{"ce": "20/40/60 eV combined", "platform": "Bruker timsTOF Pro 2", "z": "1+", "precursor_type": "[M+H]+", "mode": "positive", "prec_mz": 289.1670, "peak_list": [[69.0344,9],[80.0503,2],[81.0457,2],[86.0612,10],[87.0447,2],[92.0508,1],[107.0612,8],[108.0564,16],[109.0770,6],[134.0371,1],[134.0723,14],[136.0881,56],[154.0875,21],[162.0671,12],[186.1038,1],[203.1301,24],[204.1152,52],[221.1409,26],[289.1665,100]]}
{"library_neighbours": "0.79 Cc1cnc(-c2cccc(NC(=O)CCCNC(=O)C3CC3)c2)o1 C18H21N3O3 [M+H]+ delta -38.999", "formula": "C15H20N4O2", "fragments": "221.1409 C11H17N4O+; 204.1152 C11H14N3O+; 203.1301 C11H15N4+; 154.0875 C8H12NO2+; 136.0881 C7H10N3+", "smiles": "O=C(CCCNC(=O)C1CC1)Nc1cnc(C2CC2)nc1"}
